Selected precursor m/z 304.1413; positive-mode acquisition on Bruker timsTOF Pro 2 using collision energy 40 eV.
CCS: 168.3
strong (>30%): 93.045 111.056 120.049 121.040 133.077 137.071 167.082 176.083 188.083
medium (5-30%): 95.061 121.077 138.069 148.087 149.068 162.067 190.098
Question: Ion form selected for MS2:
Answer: [M+H]+
Question: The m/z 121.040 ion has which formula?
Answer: C6H5N2O+
Question: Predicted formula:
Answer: C14H17N5O3
Question: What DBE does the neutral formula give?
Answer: 9
Question: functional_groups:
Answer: amide, pyrazole
Question: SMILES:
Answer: Cc1ccc(C(=O)NC2COCC2Oc2cnn(C)c2)nn1
Question: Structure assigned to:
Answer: 6-methyl-N-[(3S,4S)-4-[(1-methyl-1H-pyrazol-4-yl)oxy]oxolan-3-yl]pyridazine-3-carboxamide
